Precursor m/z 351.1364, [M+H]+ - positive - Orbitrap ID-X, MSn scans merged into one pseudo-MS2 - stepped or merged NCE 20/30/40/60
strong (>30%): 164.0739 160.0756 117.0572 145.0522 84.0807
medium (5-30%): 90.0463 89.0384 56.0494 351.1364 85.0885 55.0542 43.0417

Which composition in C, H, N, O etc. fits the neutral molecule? C17H22N2O4S
What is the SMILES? N1(C(=O)Cc2c[nH]c3ccc(OC)cc23)CCC(CS(C)(=O)=O)C1
